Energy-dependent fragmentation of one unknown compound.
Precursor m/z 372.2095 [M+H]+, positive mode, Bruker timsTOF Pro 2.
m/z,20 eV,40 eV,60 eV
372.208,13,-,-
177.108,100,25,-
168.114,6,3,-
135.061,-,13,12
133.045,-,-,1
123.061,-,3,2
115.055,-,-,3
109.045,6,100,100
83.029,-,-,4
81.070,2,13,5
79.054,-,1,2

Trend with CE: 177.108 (C12H14F+) dominant early, 109.045 (C7H6F+) dominant late.
Assigned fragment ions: 177.108 C12H14F+, 135.061 C9H8F+, 109.045 C7H6F+, 81.070 C6H9+
Formula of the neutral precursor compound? C21H26FN3O2
Any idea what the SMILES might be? Cc1noc(C2CCN(C(=O)C3(c4cccc(F)c4)CCCCC3)CC2)n1
